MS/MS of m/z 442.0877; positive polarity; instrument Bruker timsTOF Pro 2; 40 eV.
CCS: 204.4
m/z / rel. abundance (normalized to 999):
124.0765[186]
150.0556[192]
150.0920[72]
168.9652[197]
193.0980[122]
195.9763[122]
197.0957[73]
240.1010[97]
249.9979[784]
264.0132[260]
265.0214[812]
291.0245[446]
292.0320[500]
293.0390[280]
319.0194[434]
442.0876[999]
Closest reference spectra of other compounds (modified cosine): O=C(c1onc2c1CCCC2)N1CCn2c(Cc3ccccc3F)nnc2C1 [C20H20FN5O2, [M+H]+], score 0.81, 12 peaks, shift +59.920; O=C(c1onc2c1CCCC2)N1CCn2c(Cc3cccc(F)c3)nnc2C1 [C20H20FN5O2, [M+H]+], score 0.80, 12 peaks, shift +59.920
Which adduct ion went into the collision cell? [M+H]+
What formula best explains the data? C20H20BrN5O2
Q: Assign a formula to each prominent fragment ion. 319.0194 C13H12BrN4O+, 291.0245 C12H12BrN4+, 249.9979 C10H9BrN3+
Putative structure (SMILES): O=C(c1noc2c1CCCC2)N1CCn2c(Cc3cccc(Br)c3)nnc2C1
